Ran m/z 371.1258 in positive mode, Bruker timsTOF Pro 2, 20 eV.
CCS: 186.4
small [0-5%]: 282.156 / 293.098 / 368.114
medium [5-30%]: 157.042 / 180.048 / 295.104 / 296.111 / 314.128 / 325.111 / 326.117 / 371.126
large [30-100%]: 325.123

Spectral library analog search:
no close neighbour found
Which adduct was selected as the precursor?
[M+H]+
What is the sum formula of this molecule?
C16H22N2O6S
Exercise: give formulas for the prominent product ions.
325.123 C15H21N2O4S+; 314.128 C14H22N2O4S+; 180.048 C9H10NOS+; 157.042 C6H9N2OS+
What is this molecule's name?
1-(3-acetamido-4-methylbenzenesulfonyl)-2-(methoxymethyl)pyrrolidine-2-carboxylic acid
Inferred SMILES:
O=C(C)Nc1cc(S(=O)(=O)N2CCCC2(COC)C(=O)O)ccc1C
